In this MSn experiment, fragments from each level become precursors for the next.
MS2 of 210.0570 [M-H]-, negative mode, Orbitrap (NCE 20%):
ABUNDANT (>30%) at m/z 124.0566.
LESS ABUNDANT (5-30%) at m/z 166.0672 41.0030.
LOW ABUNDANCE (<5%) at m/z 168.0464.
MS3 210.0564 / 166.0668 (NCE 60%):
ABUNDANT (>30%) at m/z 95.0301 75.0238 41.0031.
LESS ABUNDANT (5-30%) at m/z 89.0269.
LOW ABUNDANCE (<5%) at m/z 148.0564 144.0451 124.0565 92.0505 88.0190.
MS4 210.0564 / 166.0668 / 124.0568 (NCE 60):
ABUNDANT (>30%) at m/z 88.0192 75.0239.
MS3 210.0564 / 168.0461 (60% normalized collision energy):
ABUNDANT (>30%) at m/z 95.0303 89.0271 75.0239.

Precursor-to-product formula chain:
C10H9FNO3-, minus CO2 gives C9H9FNO-, minus C2H2O gives C7H7FN-
C10H9FNO3-, minus C2H2O gives C8H7FNO2-
- Anyone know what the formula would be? C10H10FNO3
- Name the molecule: 3-fluoro-2-(N-methylacetamido)benzoic acid
- Output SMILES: CC(=O)N(C)c1c(F)cccc1C(=O)O
